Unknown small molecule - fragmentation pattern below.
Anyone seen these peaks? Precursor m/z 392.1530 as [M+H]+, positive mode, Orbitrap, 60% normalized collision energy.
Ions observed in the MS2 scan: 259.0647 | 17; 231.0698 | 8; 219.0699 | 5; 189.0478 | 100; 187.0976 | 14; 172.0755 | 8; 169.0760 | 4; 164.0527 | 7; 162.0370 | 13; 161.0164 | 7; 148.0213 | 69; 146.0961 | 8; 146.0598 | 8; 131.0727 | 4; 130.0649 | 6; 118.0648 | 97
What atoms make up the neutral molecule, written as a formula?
C21H21N5OS
Which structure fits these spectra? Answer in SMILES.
O=C(CSc1nnc2n1CCN2c1ccccc1)N1CCCc2ccccc21
